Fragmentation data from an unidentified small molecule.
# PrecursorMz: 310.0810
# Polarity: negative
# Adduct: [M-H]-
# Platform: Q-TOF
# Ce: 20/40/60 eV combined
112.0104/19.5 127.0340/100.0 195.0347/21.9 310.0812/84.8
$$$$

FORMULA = C12H17N5OS2
SMILES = CN(Cc1cscn1)C(=O)Nc1nnc(C(C)(C)C)s1
NAME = 1-(5-tert-butyl-1,3,4-thiadiazol-2-yl)-3-methyl-3-[(1,3-thiazol-4-yl)methyl]urea
